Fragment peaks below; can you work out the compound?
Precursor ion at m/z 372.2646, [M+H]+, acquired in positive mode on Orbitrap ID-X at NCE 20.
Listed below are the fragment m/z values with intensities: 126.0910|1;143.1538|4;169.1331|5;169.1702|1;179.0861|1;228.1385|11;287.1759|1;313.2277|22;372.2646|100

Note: [M+H]+ assumed; M = 372.2646 - 1.0073 = 371.2573 Da.
Considering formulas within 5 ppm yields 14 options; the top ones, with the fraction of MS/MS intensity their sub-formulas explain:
C22H33N3O2 +0.1 ppm, 89%
C13H35FN7O2P -0.2 ppm, 79%
C14H35ClFN7O -0.6 ppm, 74%
C12H31F2N9O2 +1.2 ppm, 76%
C17H34ClN7 +2.4 ppm, 73%
Note: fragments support C22H33N3O2 best. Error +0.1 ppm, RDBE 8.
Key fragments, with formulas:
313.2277 C20H29N2O+, loss of C2H5NO
228.1385 C15H18NO+, loss of C7H16N2O
169.1331 C9H17N2O+, loss of C13H17NO
Fragment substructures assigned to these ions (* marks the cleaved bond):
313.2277 *C(CC(=O)N1CCCC1CN1CCCCC1)c1ccc(C)cc1
228.1385 *CC1CCCN1C(=O)CC(*)c1ccc(C)cc1
Result: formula C22H33N3O2, SMILES N1(CC2CCCN2C(=O)CC(NC(C)=O)c2ccc(C)cc2)CCCCC1
